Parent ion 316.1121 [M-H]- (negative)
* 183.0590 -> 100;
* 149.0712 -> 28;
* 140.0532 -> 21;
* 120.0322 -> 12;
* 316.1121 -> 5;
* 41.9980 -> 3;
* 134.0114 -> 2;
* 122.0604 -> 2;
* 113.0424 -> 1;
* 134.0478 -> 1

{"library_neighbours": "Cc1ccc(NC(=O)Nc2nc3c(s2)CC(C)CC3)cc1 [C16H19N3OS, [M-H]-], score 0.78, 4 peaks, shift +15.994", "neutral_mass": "317.1198", "candidate_formulas": "C15H21ClFNO3 (-0.1 ppm), C16H19N3O2S (-1.3 ppm), C24H15N (-3.4 ppm); 25 CHNOPSFCl formulas within 5 ppm", "formula": "C16H19N3O2S", "fragments": "183.0590 C8H11N2OS-, 149.0712 C8H9N2O-, 140.0532 C7H10NS-", "diagnostic_ions": "41.9980 = cyanate", "groups": "amide; urea; benzene ring; thiophene", "smiles": "CCc1c(C)sc(NC(=O)Nc2ccc(C)cc2)c1C(N)=O", "instrument": "Orbitrap ID-X", "collision_energy": "NCE 15/20/60 merged"}
